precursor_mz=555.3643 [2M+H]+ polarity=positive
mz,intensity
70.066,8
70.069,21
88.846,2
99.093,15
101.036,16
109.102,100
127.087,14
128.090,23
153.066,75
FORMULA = C15H23N3O2
SMILES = O=C(NC1CC12CCCCC2)N1CC(=O)N(C2CC2)C1
INSTRUMENT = Bruker timsTOF Pro 2
COLLISION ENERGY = 60 eV
CCS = 247.4
